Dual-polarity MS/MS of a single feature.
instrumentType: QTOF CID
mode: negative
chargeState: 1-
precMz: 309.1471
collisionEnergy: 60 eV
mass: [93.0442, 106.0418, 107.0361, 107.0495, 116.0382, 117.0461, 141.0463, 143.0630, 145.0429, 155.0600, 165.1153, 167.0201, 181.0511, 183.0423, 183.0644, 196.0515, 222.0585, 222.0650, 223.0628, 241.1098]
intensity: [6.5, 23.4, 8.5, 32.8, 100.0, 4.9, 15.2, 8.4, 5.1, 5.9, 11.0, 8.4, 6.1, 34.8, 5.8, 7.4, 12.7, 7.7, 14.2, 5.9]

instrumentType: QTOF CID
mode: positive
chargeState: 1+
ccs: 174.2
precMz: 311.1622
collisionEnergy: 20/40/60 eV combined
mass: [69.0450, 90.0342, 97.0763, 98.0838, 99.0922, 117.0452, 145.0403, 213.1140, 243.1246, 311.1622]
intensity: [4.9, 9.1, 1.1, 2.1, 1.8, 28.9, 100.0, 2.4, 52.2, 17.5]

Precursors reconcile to 310.1544 from 309.1471 as [M-H]-; 310.1549 from 311.1622 as [M+H]+.
FORMULA: C16H18N6O
FRAGMENTS: from the [M-H]- precursor, 196.0515 C11H6N3O-; 165.1153 C8H13N4-; 116.0382 C7H4N2-; 106.0418 C5H4N3-; 93.0442 C5H5N2-
SMILES: CN1CCN(C(=O)c2ccc3[nH]ncc3c2)CC1c1ncc[nH]1
